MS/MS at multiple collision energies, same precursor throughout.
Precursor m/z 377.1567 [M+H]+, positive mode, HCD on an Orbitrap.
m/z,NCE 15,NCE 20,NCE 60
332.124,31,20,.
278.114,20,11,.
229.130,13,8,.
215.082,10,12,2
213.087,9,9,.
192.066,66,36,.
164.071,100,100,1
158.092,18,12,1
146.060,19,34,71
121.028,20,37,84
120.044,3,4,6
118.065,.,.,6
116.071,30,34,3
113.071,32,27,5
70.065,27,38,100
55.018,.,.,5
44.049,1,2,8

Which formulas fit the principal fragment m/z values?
158.092 C6H12N3O2+, 116.071 C5H10NO2+, 113.071 C5H9N2O+, 70.065 C4H8N+
What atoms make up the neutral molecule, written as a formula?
C16H20N6O5
Deduced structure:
CC(C(=O)NC(CCCNC(N)=O)C(=O)O)n1nnc2ccccc2c1=O
